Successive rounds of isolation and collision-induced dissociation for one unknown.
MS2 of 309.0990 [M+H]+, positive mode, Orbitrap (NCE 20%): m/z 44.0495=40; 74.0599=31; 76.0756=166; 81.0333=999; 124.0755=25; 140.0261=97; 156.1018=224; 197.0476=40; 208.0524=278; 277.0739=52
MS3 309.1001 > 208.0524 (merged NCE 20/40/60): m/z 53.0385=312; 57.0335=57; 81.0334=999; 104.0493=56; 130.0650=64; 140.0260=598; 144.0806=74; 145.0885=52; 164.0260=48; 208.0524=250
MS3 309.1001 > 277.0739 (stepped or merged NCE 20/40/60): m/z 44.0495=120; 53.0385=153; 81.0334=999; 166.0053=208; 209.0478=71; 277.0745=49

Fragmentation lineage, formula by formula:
C15H18ClN2O3+ -(CH4O)-> C14H14ClN2O2+
1. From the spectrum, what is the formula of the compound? C15H17ClN2O3
2. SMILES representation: COCCN(Cc1ccoc1)C(=O)Nc1ccccc1Cl
